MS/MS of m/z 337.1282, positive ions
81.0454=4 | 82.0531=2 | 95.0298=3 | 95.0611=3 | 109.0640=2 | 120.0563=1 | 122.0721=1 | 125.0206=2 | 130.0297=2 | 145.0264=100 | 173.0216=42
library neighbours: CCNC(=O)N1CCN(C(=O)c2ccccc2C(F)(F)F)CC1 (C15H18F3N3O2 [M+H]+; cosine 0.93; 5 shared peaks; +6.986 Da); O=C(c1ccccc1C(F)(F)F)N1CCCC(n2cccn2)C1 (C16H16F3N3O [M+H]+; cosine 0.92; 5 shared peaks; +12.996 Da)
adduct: [M+H]+
formula: C16H15F3N4O
fragments: 173.0216 C8H4F3O+, 145.0264 C7H4F3+
smiles: O=C(c1ccccc1C(F)(F)F)N1CCN(c2cnccn2)CC1
name: 2-{4-[2-(trifluoromethyl)benzoyl]piperazin-1-yl}pyrazine
instrument: Bruker timsTOF Pro 2
collision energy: 60 eV
ccs: 172.3
